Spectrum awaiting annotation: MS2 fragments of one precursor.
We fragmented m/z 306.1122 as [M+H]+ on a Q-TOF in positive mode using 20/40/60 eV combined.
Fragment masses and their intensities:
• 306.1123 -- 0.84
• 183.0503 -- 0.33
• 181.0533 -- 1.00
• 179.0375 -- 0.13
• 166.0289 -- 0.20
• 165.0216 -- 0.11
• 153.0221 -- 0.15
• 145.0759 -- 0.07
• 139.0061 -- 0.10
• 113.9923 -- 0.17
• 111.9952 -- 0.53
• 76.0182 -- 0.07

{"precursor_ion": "C14H17ClN5O+", "fragments": "181.0533 C9H10ClN2+, 179.0375 C9H8ClN2+, 165.0216 C8H6ClN2+, 153.0221 C7H6ClN2+, 111.9952 C5H3ClN+", "formula": "C14H16ClN5O", "smiles": "CC(=O)Nc1ccn(C2CCN(c3ccc(Cl)cn3)C2)n1"}
